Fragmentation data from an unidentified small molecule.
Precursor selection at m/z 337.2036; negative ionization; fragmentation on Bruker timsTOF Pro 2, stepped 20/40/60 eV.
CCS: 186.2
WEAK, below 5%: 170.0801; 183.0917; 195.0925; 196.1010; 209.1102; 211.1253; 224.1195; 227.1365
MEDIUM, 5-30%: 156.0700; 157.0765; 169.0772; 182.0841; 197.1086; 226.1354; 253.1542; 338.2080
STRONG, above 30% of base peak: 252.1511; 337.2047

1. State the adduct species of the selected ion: [M-H]-
2. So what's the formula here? C20H26N4O
3. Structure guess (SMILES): CC(C(=O)NC1CC1)N1CCCC(c2nc(-c3ccccc3)c[nH]2)C1
4. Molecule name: N-cyclopropyl-2-[3-(4-phenyl-1H-imidazol-2-yl)piperidin-1-yl]propanamide
